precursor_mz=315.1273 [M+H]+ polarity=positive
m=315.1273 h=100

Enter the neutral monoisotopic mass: 314.1201
Which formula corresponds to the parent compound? C16H18N4OS
Which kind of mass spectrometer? Orbitrap ID-X
Energy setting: NCE 15
